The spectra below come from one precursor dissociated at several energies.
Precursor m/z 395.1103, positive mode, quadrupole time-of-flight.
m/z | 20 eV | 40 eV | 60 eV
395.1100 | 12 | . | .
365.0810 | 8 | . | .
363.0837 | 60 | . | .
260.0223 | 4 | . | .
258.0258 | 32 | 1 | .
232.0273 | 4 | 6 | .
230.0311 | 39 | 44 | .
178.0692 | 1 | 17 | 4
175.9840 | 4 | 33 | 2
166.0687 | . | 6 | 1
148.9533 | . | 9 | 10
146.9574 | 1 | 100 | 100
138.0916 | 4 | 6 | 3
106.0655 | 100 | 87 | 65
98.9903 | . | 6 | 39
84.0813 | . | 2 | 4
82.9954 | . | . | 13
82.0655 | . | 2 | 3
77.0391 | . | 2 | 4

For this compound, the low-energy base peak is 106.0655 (C7H8N+) and the high-energy base peak is 146.9574 (C4H3O2S2+).
1. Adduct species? [M+H]+
2. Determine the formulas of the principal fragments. 363.0837 C17H19N2O3S2+, 258.0258 C10H12NO3S2+, 230.0311 C9H12NO2S2+, 175.9840 C5H6NO2S2+, 146.9574 C4H3O2S2+, 106.0655 C7H8N+, 82.9954 C4H3S+
3. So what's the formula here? C18H22N2O4S2
4. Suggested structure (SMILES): COCc1ccc(NC(=O)C2CCCN(S(=O)(=O)c3cccs3)C2)cc1
